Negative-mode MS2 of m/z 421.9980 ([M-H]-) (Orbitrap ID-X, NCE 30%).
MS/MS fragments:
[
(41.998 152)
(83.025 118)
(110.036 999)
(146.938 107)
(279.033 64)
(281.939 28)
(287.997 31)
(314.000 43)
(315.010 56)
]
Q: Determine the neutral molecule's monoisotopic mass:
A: 423.0057
Q: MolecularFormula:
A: C17H12Cl3N5O2
Q: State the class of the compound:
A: Benzenoids > Benzene and substituted derivatives > Benzophenones
Q: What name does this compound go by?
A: Carboxyamidotriazole
Q: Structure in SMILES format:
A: NC(=O)c1nnn(Cc2cc(Cl)c(C(=O)c3ccc(Cl)cc3)c(Cl)c2)c1N
